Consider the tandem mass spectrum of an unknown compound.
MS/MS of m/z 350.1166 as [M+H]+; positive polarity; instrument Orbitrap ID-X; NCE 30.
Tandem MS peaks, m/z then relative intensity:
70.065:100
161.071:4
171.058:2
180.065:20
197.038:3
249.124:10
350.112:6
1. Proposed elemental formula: C16H19N3O4S
2. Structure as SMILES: COc1cc(NC(=O)N2CCC(Oc3nccs3)C2)cc(OC)c1
